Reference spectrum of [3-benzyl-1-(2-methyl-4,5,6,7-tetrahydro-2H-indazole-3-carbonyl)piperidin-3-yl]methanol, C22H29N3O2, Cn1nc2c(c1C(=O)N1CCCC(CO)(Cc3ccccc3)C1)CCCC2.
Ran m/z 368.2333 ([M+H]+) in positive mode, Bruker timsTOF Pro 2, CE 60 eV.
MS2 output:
79.055 [3]
81.071 [4]
91.055 [41]
94.066 [5]
105.071 [7]
108.082 [4]
115.055 [6]
117.071 [8]
127.055 [4]
128.063 [15]
129.071 [18]
135.056 [6]
135.092 [12]
137.108 [5]
141.070 [5]
143.086 [6]
149.108 [7]
163.087 [100]
192.114 [12]
260.176 [16]
Collision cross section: 183.9
